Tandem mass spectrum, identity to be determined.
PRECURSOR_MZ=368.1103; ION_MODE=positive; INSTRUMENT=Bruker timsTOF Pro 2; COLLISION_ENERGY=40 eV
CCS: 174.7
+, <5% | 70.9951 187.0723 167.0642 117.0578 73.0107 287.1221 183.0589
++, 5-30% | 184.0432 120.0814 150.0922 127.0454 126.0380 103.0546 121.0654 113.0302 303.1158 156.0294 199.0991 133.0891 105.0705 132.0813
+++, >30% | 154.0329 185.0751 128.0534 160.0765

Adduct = [M+H]+
Neutral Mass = 367.1024
Fragments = 185.0751 C8H13N2OS+; 184.0432 C8H10NO2S+; 160.0765 C10H10NO+; 154.0329 C7H8NOS+; 128.0534 C6H10NS+; 127.0454 C6H9NS+; 126.0380 C6H8NS+; 103.0546 C8H7+
Formula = C16H21N3O3S2
Rdbe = 8
Groups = amide, sulfonamide, benzene ring, thiazole
Name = 2-ethyl-N,4-dimethyl-N-[1-(4-sulfamoylphenyl)ethyl]-1,3-thiazole-5-carboxamide
Smiles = CCc1nc(C)c(C(=O)N(C)C(C)c2ccc(S(N)(=O)=O)cc2)s1
